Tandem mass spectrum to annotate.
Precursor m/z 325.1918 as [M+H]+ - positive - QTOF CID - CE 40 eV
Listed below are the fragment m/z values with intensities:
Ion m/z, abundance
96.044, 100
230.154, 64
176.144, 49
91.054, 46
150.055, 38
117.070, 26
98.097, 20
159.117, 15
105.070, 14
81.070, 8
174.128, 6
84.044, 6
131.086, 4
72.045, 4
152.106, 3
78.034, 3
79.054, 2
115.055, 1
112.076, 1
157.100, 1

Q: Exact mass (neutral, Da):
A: 324.1838
Q: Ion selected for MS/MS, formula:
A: C20H25N2O2+
Q: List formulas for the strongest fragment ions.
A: 230.154 C15H20NO+; 176.144 C12H18N+; 96.044 C5H6NO+
Q: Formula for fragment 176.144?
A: C12H18N+
Q: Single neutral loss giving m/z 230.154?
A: C5H5NO
Q: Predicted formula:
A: C20H24N2O2
Q: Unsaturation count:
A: 10
Q: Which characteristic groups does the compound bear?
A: amide, benzene ring, pyridine, piperidine
Q: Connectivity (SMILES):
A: CC1(c2ccccc2)CCCN(C(=O)CCn2ccccc2=O)C1
